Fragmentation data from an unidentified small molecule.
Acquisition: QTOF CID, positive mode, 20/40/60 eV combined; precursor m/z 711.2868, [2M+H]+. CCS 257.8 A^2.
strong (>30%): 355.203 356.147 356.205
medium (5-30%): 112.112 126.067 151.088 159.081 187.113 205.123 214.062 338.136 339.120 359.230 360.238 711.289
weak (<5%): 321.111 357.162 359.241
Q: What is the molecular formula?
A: C16H17N7O3
Q: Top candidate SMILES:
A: c1cccc(-n2nc(C(=O)NCCCc3nc(=O)[nH][nH]3)cc2C(N)=O)c1
